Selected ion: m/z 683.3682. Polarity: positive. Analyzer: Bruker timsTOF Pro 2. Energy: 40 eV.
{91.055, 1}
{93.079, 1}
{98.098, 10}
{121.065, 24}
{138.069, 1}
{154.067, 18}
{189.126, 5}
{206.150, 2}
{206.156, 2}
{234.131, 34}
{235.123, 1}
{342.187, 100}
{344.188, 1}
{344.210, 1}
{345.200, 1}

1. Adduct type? [2M+H]+
2. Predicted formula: C21H24FNO2
3. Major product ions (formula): 189.126 C13H17O+, 98.098 C6H12N+
4. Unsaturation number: 10
5. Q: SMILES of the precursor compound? COc1ccccc1C1(CNC(=O)Cc2ccc(F)cc2)CCCC1
